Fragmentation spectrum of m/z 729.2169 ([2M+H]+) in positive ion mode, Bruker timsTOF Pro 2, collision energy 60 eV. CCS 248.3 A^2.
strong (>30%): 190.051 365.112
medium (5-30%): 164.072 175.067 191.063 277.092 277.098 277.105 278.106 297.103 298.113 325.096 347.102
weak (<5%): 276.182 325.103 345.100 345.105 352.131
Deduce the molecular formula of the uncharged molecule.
C18H15F3N2O3
MS2 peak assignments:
277.098 C17H13N2O2+
Annotated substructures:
amide, carbamate, benzene ring, trifluoromethyl
Structure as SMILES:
FC(F)(F)Cc1ccccc1NC(=O)c1cccc(N2CCOC2=O)c1
